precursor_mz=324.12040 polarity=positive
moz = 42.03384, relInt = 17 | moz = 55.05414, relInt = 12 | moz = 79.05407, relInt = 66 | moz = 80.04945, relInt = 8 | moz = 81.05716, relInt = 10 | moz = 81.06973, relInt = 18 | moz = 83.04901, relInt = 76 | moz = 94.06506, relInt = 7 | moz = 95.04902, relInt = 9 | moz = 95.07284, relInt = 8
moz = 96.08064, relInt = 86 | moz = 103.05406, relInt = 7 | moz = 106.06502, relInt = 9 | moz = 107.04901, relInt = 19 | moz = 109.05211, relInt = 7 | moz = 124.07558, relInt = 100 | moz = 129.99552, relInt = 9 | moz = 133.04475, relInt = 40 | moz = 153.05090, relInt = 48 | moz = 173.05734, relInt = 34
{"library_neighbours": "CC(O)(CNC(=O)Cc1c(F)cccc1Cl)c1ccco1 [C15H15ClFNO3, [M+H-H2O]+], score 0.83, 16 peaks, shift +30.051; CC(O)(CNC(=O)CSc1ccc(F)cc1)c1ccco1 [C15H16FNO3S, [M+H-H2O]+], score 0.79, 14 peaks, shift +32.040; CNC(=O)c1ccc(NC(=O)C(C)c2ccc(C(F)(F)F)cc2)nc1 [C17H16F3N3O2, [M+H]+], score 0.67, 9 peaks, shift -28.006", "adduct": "[M+H-H2O]+", "candidate_formulas": "C23H19NS (-0.4 ppm), C17H18F3NO3 (-0.6 ppm), C12H24FN3O3S2 (-1.8 ppm), C20H17F2NO2 (+2.8 ppm); 33 CHNOPSFCl formulas within 5 ppm", "formula": "C17H18F3NO3", "precursor_ion": "C17H17F3NO2+", "smiles": "CC(O)(CNC(=O)CCc1ccc(C(F)(F)F)cc1)c1ccco1", "instrument": "Orbitrap ID-X", "collision_energy": "NCE 60"}
